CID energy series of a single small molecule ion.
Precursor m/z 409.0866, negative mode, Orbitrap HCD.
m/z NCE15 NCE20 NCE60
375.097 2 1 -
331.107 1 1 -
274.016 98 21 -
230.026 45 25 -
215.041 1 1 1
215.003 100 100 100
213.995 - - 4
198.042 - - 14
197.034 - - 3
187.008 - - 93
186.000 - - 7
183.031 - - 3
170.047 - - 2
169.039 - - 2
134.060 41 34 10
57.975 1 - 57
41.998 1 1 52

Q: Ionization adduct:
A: [M-H]-
Q: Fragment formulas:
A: 41.998 CNO-
Q: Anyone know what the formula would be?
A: C21H18N2O5S
Q: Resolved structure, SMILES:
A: N(C(=S)NC(=O)c1ccccc1C)c1cc(OC)ccc1-c1ccc(C(=O)O)o1
